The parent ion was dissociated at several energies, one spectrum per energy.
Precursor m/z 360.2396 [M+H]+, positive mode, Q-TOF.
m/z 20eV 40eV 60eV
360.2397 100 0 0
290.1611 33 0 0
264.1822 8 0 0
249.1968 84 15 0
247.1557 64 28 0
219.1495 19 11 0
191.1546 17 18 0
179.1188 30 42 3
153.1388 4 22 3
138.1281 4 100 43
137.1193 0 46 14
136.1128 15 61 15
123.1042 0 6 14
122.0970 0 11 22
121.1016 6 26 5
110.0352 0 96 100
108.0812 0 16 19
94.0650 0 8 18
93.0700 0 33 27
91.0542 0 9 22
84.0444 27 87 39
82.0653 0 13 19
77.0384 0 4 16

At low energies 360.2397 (C19H30N5O2+) dominates the spectrum; 110.0352 (C4H4N3O+) does so at high energies.
Fragments: 290.1611 C14H20N5O2+, 249.1968 C15H25N2O+, 247.1557 C13H19N4O+, 219.1495 C13H19N2O+, 191.1546 C12H19N2+, 179.1188 C10H15N2O+, 153.1388 C9H17N2+, 138.1281 C9H16N+
Formula: C19H29N5O2
Smiles: C(=O)(c1n[nH]nc1C)N1CCCC2C(NC(=O)CC3(C)CC3)C(C)(C)C21
